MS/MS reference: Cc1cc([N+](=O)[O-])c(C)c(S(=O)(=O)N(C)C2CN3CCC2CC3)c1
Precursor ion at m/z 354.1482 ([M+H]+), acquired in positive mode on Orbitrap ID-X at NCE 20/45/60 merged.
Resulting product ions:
mid: 140.1304 [C8H16N2+] 139.1226 [C8H15N2+] 125.1069 [C7H13N2+] 111.1039 [C7H13N+] 110.0961 [C7H12N+] 109.0882 [C7H11N+] 108.0804 [C7H10N+] 98.0961 [C6H12N+] 97.0882 [C6H11N+] 96.0804 [C6H10N+] 83.0601 82.0648 [C5H8N+] 71.0726 [C4H9N+] 70.0648 [C4H8N+] 58.0649 [C3H8N+] 56.0492 [C3H6N+]
high: 354.1480 [C16H24N3O4S+] 84.0804 [C5H10N+] 83.0726 [C5H9N+] 68.0491 [C4H6N+]
